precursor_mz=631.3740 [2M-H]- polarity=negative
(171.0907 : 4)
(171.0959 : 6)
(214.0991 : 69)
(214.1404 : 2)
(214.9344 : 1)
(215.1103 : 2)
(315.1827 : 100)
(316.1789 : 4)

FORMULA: C17H24N4O2
FRAGMENTS: 315.1827 C17H23N4O2-, 214.0991 C12H12N3O-
SMILES: CC(C)C(NC(=O)N1CCCC(O)C1)c1nc2ccccc2[nH]1
NAME: N-[1-(1H-1,3-benzodiazol-2-yl)-2-methylpropyl]-3-hydroxypiperidine-1-carboxamide
INSTRUMENT: Bruker timsTOF Pro 2
COLLISION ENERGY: 40 eV
CCS: 236.6
